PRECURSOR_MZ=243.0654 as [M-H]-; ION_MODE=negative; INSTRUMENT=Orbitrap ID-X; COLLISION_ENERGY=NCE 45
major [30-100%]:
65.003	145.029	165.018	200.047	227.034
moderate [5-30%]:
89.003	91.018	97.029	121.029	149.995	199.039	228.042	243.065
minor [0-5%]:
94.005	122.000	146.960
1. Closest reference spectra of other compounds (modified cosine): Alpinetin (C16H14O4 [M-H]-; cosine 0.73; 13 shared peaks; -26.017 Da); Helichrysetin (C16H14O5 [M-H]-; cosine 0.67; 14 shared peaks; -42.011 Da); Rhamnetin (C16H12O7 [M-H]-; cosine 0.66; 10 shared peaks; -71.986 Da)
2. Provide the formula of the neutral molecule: C14H12O4
3. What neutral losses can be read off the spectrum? CH3 (a methyl radical) to 228.042, C6H6 (benzene) to 165.018
4. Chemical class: Benzenoids > Benzene and substituted derivatives
5. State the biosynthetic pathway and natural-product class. Polyketides; Phloroglucinols; Acyl phloroglucinols
6. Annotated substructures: ketone, phenol, methoxy, benzene ring
7. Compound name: Cotoin
8. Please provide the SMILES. COc1cc(O)c(C(=O)c2ccccc2)c(O)c1
9. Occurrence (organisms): Garcinia virgata
